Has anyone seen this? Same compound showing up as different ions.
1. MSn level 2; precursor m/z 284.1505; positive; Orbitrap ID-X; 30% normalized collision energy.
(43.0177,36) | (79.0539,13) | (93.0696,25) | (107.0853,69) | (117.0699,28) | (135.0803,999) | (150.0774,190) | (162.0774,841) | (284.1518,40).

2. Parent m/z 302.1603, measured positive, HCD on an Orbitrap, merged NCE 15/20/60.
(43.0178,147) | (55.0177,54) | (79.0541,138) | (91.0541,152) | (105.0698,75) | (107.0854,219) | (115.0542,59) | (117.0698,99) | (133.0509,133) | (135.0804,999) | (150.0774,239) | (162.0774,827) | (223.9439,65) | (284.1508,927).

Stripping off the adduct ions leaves 301.1538 from 284.1505 as [M+H-H2O]+; 301.1530 from 302.1603 as [M+H]+.
1. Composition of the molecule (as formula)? C15H19N5O2
2. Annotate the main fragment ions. from the [M+H-H2O]+ precursor, 162.0774 C7H8N5+, 150.0774 C6H8N5+, 135.0803 C9H11O+, 107.0853 C8H11+, 43.0177 C2H3O+
3. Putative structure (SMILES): Cc1cc(C(O)CCNc2ncnc3c2ncn3C)c(C)o1
